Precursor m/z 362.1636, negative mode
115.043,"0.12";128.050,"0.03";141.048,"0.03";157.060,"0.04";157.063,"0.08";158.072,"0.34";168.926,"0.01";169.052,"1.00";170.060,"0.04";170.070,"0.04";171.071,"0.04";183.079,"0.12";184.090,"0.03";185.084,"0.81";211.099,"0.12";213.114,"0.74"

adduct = [M-H]-
candidate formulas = C19H26ClN3O2 (-1.3 ppm), C14H23F2N5O4 (-2.6 ppm), C20H21N5O2 (+3.7 ppm); 52 CHNOPSFCl formulas within 10 ppm
formula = C20H21N5O2
fragments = 213.114 C12H13N4-, 211.099 C12H11N4-, 185.084 C10H9N4-, 169.052 C9H5N4-, 158.072 C9H8N3-
rdbe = 13
smiles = COc1ccc(NC(=O)N2CCCC2c2nc(-c3ccccc3)n[nH]2)cc1
instrument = Bruker timsTOF Pro 2
collision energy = 60 eV
ccs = 195.1
